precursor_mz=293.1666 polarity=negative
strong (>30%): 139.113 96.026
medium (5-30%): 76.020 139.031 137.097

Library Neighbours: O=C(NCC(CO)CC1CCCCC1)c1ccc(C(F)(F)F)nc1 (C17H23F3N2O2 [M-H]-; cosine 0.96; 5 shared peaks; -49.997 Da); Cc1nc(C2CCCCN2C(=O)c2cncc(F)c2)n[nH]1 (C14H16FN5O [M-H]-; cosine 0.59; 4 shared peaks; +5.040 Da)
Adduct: [M-H]-
Neutral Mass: 294.1744
Formula: C16H23FN2O2
Precursor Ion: C16H22FN2O2-
Rdbe: 6
Smiles: O=C(NCC(CO)CC1CCCCC1)c1cncc(F)c1
Instrument: Bruker timsTOF Pro 2
Collision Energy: 40 eV
Ccs: 175.4
